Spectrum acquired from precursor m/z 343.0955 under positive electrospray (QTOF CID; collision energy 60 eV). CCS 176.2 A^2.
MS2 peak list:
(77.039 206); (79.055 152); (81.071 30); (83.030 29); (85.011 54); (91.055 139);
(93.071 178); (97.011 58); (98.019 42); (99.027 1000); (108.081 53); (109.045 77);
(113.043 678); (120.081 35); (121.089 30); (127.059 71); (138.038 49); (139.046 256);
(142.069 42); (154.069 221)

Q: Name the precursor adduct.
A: [M+H]+
Q: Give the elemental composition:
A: C15H19FN2O2S2
Q: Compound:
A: N-[(4-tert-butyl-1,3-thiazol-2-yl)methyl]-2-fluoro-6-methylbenzene-1-sulfonamide
Q: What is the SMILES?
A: Cc1cccc(F)c1S(=O)(=O)NCc1nc(C(C)(C)C)cs1
